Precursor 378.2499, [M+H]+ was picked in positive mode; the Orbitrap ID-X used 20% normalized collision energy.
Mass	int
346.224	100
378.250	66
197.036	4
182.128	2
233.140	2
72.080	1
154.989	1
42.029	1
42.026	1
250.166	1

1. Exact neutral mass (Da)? 377.2427
2. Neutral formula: C19H31N5O3
3. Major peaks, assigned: 346.224 C18H28N5O2+
4. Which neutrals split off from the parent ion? CH4O (methanol) to 346.224
5. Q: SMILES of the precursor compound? CNC(=O)c1nc(C)c(C)c(N2CCC(NCC3(OC)CCOCC3)C2)n1
